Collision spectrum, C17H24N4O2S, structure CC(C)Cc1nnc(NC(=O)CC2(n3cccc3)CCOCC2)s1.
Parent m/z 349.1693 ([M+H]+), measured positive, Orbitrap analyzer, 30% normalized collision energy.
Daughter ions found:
moz <- c(68.0491, 125.0593, 150.0909, 158.0743, 184.0536, 192.1016, 264.1163, 282.1273)
intensity <- c(5, 3, 9, 82, 100, 34, 4, 11)
ann <- c("C4H6N+", "C7H9O2+", "C9H12NO+", "C6H12N3S+", "C7H10N3OS+", "C11H14NO2+", "C13H18N3OS+", "C13H20N3O2S+")
